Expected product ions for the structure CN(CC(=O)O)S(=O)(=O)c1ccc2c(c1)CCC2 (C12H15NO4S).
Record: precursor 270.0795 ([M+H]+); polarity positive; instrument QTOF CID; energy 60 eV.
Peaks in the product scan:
over 30%:
91.055; 115.055
5 to 30%:
117.070
up to 5%:
89.039
